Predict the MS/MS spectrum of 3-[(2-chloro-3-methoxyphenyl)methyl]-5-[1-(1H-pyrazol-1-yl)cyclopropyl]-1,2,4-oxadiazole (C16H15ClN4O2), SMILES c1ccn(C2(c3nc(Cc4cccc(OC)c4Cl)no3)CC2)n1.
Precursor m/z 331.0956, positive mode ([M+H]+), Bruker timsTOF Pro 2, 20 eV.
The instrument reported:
80.0505 Th, 6;
107.0613 Th, 70;
134.0721 Th, 3;
135.0561 Th, 4;
155.0268 Th, 100 C8H8ClO+;
179.0356 Th, 7;
180.0297 Th, 24;
196.0404 Th, 5;
198.0329 Th, 3;
199.0875 Th, 3;
200.0935 Th, 3;
227.0826 Th, 5;
235.0645 Th, 9 C12H12ClN2O+;
245.0482 Th, 6 C13H10ClN2O+;
263.0583 Th, 3 C13H12ClN2O2+;
295.1193 Th, 3 C16H15N4O2+;
296.1279 Th, 29 C16H16N4O2+;
313.0837 Th, 4 C16H14ClN4O+;
331.0966 Th, 78 C16H16ClN4O2+
